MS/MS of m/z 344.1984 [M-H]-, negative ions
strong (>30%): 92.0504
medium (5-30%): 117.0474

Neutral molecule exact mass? 345.2052
Formulas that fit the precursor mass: C11H29ClFN7O2 (+0.4 ppm), C19H27N3O3 (+1.3 ppm), C17H29F2N3S (+1.9 ppm), C16H28FN3O4 (-2.1 ppm); 27 CHNOPSFCl formulas within 10 ppm
Proposed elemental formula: C19H27N3O3
Which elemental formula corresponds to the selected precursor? C19H26N3O3-
What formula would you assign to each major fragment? 117.0474 C7H5N2-, 92.0504 C6H6N-
In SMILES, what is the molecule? O=C(CN1CCC(O)CC1)Nc1ccccc1C(=O)NC1CCCC1
Instrument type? Bruker timsTOF Pro 2
Collision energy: 60 eV
CCS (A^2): 192.4
